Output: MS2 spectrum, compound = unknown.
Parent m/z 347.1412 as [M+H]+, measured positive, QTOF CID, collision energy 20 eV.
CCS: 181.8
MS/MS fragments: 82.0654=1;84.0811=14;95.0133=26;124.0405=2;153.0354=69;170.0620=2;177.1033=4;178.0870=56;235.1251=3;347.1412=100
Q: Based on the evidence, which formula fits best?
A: C18H19FN2O4
Q: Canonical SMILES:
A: O(C)c1cccc(C(=O)NC2CCN(C(=O)c3ccoc3)CC2)c1F
